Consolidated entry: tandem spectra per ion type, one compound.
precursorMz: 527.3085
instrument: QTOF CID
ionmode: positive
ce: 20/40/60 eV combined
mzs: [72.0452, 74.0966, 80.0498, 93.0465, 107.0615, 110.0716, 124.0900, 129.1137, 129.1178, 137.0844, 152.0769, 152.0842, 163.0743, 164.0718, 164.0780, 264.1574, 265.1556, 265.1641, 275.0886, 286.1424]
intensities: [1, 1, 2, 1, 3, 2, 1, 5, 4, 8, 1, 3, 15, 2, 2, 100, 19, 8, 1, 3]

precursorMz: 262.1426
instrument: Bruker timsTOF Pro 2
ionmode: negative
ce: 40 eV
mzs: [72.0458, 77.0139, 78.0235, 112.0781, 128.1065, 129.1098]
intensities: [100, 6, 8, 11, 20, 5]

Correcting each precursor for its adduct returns 263.1506 from 527.3085 as [2M+H]+; 263.1499 from 262.1426 as [M-H]-.
1. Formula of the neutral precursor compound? C11H17N7O
2. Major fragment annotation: from the [2M+H]+ precursor, 264.1574 C11H18N7O+; 107.0615 C6H7N2+
3. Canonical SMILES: CC(Nc1ccc2nnnn2n1)C(=O)NC(C)(C)C
